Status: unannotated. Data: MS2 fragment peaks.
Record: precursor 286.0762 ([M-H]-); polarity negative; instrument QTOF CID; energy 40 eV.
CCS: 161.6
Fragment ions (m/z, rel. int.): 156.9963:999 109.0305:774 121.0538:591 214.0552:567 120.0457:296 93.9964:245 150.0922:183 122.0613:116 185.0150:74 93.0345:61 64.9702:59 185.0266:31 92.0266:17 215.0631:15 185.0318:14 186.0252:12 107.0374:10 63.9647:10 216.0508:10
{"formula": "C12H17NO5S", "groups": "carboxylic acid; sulfonamide; benzene ring", "smiles": "CCOc1cccc(S(=O)(=O)N(C)CCC(=O)O)c1"}
